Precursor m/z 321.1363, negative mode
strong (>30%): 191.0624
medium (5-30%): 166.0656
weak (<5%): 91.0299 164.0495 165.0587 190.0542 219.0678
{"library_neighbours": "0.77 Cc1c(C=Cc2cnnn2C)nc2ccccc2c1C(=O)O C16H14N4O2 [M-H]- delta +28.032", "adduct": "[M-H]-", "formula": "C18H18N4O2", "precursor_ion": "C18H17N4O2-", "groups": "carboxylic acid; benzene ring; pyridine", "smiles": "CC(C)(C)n1cc(C=Cc2cc(C(=O)O)c3ccccc3n2)nn1", "name": "2-[2-(1-tert-butyl-1H-1,2,3-triazol-4-yl)ethenyl]quinoline-4-carboxylic acid", "instrument": "Bruker timsTOF Pro 2", "collision_energy": "60 eV", "ccs": "195.5"}
